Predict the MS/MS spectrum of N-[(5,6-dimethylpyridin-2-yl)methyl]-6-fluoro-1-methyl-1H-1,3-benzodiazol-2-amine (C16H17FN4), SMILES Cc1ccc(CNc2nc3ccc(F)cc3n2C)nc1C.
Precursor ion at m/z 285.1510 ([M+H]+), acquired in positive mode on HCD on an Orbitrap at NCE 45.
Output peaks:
79.0541 4
91.0541 4 C7H7+
93.0698 10
108.0807 6 C7H10N+
120.0806 41 C8H10N+
121.0885 34
138.0913 100
164.0619 3 C8H7FN3+
165.0697 11
166.0775 6 C8H9FN3+
178.0775 3 C9H9FN3+
285.1512 8 C16H18FN4+
